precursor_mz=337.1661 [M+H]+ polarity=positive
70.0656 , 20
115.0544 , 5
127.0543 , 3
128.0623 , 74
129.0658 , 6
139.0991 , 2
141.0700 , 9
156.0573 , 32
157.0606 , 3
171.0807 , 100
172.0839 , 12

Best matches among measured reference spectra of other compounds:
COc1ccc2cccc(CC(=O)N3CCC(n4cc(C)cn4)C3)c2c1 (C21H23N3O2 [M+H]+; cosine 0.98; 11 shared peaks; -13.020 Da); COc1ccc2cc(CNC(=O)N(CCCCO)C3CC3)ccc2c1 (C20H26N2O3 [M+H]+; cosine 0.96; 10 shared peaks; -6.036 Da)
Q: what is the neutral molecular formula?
C19H20N4O2
Are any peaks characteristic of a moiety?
70.0656 = pyrrolinium (proline/pyrrolidine immonium)
double_bond_equivalents:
12
Groups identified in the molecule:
amide, methoxy, benzene ring, pyrrolidine
Best-matching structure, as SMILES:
COc1ccc2cccc(CC(=O)N3CCC(n4cncn4)C3)c2c1
Title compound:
2-(7-methoxynaphthalen-1-yl)-1-[3-(1H-1,2,4-triazol-1-yl)pyrrolidin-1-yl]ethan-1-one
Instrument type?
Bruker timsTOF Pro 2
Collision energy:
60 eV
CCS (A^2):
169.9
